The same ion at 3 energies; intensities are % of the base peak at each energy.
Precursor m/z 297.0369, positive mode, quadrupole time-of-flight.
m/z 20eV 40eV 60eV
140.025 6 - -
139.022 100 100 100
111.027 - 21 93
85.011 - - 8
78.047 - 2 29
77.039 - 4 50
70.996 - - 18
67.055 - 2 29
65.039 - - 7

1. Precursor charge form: [M+H]+
2. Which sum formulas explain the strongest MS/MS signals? 139.022 C7H7OS+; 111.027 C6H7S+
3. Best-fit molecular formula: C12H12N2O3S2
4. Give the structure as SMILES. Cc1cc(C(=O)NCc2nc(C(=O)O)cs2)c(C)s1
